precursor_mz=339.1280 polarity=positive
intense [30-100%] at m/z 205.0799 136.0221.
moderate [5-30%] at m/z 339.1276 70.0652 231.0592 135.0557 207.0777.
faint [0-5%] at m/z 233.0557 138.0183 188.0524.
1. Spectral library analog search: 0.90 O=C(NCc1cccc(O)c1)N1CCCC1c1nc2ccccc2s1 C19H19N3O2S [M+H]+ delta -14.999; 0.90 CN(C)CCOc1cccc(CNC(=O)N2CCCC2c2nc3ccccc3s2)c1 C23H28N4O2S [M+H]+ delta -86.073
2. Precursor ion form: [M+H]+
3. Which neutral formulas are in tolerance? C10H20ClFN8S (+0.9 ppm), C18H18N4OS (+1.7 ppm), C15H16F6N2 (-3.1 ppm), C16H20FN2O3P (+3.4 ppm), C10H17ClF2N8O (+7.5 ppm); 70 CHNOPSFCl formulas within 10 ppm
4. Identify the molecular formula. C18H18N4OS
5. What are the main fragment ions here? 205.0799 C11H13N2S+, 136.0221 C7H6NS+, 70.0652 C4H8N+
6. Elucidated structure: O=C(NCc1ccncc1)N1CCCC1c1nc2ccccc2s1
7. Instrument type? Bruker timsTOF Pro 2
8. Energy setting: 20 eV
9. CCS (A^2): 180.3
